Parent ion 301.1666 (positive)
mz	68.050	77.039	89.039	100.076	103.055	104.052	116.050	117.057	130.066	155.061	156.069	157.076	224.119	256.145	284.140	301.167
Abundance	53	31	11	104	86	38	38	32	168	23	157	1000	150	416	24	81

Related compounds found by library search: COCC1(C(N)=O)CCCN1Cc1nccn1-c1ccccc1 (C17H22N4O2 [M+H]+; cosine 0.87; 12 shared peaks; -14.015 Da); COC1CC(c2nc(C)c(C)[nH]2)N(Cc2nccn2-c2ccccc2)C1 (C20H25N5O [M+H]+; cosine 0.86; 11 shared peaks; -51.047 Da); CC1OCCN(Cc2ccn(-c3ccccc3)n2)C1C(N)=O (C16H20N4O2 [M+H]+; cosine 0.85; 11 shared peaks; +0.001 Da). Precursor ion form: [M+H]+. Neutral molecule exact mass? 300.1586. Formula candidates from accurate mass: C16H20N4O2 (+2.3 ppm), C11H21ClN8 (+5.2 ppm), C10H22F2N4O4 (-5.3 ppm), C9H25FN6S2 (+9.0 ppm); 25 CHNOPSFCl formulas within 10 ppm. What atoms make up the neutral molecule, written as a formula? C16H20N4O2. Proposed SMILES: COC1CC(C(N)=O)N(Cc2nccn2-c2ccccc2)C1. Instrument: Bruker timsTOF Pro 2. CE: stepped 20/40/60 eV. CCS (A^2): 167.5.
